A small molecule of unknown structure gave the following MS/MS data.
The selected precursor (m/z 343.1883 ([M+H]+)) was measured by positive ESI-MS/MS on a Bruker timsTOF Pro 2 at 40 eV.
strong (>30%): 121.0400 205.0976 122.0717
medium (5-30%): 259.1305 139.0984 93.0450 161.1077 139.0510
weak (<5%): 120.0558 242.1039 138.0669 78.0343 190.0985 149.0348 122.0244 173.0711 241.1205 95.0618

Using [M+H]+, the arithmetic 343.1883 - 1.0073 gives 342.1810 Da for M.
Mass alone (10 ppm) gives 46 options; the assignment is C17H22N6O2, error +1.8 ppm, RDBE 10.
Product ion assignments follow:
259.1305 C12H15N6O+, loss of C5H8O
242.1039 C12H12N5O+, loss of C5H11NO
205.0976 C11H13N2O2+, loss of C6H10N4
161.1077 C10H13N2+, loss of C7H10N4O2
139.0984 C6H11N4+, loss of C11H12N2O2
122.0717 C6H8N3+, loss of C11H15N3O2
121.0400 C6H5N2O+, loss of C11H18N4O
120.0558 C6H6N3+, loss of C11H17N3O2
93.0450 C5H5N2+, loss of C12H18N4O2
Structural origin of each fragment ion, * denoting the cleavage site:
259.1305 *Nc1ccncc1C(=O)NC1CCCn2ncnc21
242.1039 *c1ccncc1C(=O)NC1CCCn2ncnc21
205.0976 *C(=O)c1cnccc1NC(=O)C(C)(C)C
139.0984 *NC1CCCn2ncnc21
Pretty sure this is CC(C)(C)C(=O)Nc1ccncc1C(=O)NC1CCCn2ncnc21 - formula checks out as C17H22N6O2.
